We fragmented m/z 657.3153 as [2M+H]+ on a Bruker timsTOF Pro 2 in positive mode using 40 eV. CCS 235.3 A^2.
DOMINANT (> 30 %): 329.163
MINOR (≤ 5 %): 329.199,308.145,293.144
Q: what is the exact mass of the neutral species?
328.1535
From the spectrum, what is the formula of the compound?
C17H20N4O3
Assigned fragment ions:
329.163 C17H21N4O3+
